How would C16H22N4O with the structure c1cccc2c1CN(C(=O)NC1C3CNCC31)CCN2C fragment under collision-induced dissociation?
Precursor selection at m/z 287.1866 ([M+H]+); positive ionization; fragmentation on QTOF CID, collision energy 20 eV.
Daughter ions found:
82.066   2; 120.082   2; 125.072   37; 134.097   3; 146.097   16; 163.124   100; 168.114   5; 175.124   9; 189.103   62; 258.161   2; 287.188   3
CCS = 169.5
